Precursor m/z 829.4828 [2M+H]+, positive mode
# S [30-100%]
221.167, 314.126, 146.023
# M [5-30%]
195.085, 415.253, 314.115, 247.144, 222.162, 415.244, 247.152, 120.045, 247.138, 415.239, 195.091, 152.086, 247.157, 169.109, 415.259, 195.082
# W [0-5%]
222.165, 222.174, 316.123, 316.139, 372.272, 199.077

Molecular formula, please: C21H30N6O3. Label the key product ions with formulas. 415.244 C21H31N6O3+, 314.126 C15H16N5O3+, 247.144 C14H19N2O2+, 221.167 C13H21N2O+, 169.109 C7H13N4O+, 146.023 C8H4NO2+, 120.045 C7H6NO+. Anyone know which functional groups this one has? amide; urea; benzene ring; piperidine. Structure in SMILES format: CCCN(CCC)C(=O)c1ccc(NC(=O)N2CCC(c3nc(=O)[nH][nH]3)CC2)cc1. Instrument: Bruker timsTOF Pro 2. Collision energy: 60 eV. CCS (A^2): 284.6.
